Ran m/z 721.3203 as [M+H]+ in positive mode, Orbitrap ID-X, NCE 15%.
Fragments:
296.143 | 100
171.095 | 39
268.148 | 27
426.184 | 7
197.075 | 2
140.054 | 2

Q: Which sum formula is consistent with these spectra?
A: C37H48N6O5S2
Q: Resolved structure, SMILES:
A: CC(C)c1nc(CN(C)C(=O)NC(C(=O)NC(Cc2ccccc2)CC(O)C(Cc2ccccc2)NC(=O)OCc2cncs2)C(C)C)cs1
Q: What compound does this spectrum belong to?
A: ritonavir
